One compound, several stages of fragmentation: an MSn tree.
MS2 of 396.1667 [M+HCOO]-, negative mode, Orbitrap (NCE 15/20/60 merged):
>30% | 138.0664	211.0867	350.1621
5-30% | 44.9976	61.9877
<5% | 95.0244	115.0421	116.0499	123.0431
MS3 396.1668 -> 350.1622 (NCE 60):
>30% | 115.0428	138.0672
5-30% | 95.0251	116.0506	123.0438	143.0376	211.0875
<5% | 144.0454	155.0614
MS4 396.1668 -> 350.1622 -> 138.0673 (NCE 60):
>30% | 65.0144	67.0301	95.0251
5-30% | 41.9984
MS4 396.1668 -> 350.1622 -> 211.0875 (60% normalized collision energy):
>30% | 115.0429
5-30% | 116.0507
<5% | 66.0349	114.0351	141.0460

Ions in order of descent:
C20H22N5O4- -(CH2O2)-> C19H20N5O2- -(C13H12N2O)-> C6H8N3O-
C20H22N5O4- -(CH2O2)-> C19H20N5O2- -(C6H9N3O)-> C13H11N2O-
Which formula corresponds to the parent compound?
C19H21N5O2
Inferred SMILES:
CN(C)c1cncc(OC2CCN(C(=O)c3ccc4[nH]ccc4c3)C2)n1
